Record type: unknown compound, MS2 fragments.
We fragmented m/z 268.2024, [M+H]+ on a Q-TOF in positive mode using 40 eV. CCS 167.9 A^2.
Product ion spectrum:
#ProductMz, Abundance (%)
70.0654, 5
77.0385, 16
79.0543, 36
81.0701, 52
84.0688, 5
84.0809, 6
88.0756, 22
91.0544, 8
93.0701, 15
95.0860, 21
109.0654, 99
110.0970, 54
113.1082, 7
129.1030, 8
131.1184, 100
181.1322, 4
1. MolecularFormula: C14H25N3O2
2. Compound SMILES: C1CCCC12CNC2C(=O)N1CCN(CCO)CC1
